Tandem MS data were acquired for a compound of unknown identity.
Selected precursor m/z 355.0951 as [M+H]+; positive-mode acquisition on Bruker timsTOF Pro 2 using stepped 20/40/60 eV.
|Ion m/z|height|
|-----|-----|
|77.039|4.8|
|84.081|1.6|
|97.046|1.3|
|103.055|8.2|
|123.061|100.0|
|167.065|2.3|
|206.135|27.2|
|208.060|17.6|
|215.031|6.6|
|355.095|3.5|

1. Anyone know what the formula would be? C16H19FN2O2S2
2. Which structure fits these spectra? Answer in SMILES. Cc1ccc(CS(=O)(=O)N2CCCCC2c2nccs2)cc1F
3. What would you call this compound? 1-[(3-fluoro-4-methylphenyl)methanesulfonyl]-2-(1,3-thiazol-2-yl)piperidine
